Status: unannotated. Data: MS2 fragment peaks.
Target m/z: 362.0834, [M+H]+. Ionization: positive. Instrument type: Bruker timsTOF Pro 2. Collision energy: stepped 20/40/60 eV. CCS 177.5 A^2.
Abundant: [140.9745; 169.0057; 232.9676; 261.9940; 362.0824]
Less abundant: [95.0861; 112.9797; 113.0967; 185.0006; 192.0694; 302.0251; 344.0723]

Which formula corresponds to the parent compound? C15H20ClNO5S. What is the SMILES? O=S(=O)(NCCC1CCCCO1)c1cc2c(cc1Cl)OCCO2.
